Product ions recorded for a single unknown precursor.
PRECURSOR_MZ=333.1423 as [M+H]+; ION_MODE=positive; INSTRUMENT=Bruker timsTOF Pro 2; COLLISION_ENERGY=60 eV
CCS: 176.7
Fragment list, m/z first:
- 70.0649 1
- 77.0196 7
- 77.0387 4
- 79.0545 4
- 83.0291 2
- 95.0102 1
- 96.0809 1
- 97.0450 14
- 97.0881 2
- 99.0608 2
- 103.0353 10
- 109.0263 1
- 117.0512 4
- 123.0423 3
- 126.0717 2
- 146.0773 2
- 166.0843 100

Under [M+H]+, neutral M equals 333.1423 - 1.0073 = 332.1350 Da.
formula_candidates=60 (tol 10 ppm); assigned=C15H19F3N2O3; error=+0.7 ppm; rdbe=6
Explained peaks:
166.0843 C7H11F3N+, loss of C8H9NO3
117.0512 C6H7F2+, loss of C9H13FN2O3
103.0353 C5H5F2+, loss of C10H15FN2O3
97.0450 C6H6F+, loss of C9H14F2N2O3
79.0545 C6H7+, loss of C9H13F3N2O3
77.0387 C6H5+, loss of C9H15F3N2O3; phenyl
77.0196 C3H3F2+, loss of C12H17FN2O3
The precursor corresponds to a C15H19F3N2O3 species with structure COc1ccc(O)c(NC(=O)CN2CCC(C(F)(F)F)CC2)c1.
